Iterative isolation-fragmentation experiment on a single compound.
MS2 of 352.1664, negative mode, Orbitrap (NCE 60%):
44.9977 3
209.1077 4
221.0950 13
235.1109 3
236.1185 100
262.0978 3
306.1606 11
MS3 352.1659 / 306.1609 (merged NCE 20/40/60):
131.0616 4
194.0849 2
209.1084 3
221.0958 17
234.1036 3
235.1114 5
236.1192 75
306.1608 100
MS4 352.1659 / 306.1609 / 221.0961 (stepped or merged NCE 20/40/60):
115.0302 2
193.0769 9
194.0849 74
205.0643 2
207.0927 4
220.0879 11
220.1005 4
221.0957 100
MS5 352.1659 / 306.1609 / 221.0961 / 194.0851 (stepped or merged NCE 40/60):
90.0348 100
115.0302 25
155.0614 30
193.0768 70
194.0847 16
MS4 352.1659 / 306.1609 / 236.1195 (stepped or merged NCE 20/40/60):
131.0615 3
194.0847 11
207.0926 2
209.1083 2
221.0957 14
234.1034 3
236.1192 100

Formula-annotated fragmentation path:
C20H22N3O3-, minus CH2O2 gives C19H20N3O-, minus C4H6O gives C15H14N3-
adduct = [M+HCOO]-
formula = C19H21N3O
smiles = CCCC(=O)Nc1cc(-c2nc3ccc(C)cc3[nH]2)ccc1C
name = N-[2-METHYL-5-(6-METHYL-1H-1,3-BENZODIAZOL-2-YL)PHENYL]BUTANAMIDE
